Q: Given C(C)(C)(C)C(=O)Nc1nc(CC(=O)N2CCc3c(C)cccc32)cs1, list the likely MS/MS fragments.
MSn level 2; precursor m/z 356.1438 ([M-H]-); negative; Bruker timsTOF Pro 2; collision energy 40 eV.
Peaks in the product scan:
strong (>30%): 125.072 223.054 [C10H11N2O2S-] 356.143 [C19H22N3O2S-]
medium (5-30%): 137.989 [C5H2N2OS-] 197.075 [C9H13N2OS-]
weak (<5%): 130.066 [C9H8N-] 132.082 [C9H10N-] 165.984 [C6H2N2O2S-] 196.067 [C9H12N2OS-] 197.052 224.082 271.077
Ion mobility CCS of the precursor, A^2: 195.3
